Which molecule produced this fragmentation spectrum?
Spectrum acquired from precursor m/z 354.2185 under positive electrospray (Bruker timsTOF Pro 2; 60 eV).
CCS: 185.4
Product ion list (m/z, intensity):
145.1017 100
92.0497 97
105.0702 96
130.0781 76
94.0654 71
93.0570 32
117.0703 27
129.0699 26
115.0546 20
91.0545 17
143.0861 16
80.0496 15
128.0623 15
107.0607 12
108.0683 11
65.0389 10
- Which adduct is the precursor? [M+H]+
- What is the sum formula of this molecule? C21H27N3O2
- Identify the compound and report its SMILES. c1ncccc1CN(CCOC)C(=O)NC1CCCc2ccc(C)cc21
